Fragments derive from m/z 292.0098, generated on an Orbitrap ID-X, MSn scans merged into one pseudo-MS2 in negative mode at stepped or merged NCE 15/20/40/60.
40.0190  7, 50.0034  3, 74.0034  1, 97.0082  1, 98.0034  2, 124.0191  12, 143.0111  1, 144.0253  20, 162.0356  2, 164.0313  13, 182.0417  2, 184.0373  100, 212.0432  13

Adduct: [M+Cl]-
Candidate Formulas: C5H7ClF3N7 (+0.2 ppm), C7H13ClFN3O2S (+1.1 ppm), C13H5F2N3O (+1.3 ppm), C10H6F3N3O2 (-3.2 ppm); 12 CHNOPSFCl formulas within 5 ppm
Formula: C10H6F3N3O2
Precursor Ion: C10H6ClF3N3O2-
Fragments: 212.0432 C9H5F3N3-
Groups: carboxylic acid, benzene ring, trifluoromethyl
Smiles: O=C(O)c1cn(-c2cccc(C(F)(F)F)c2)nn1
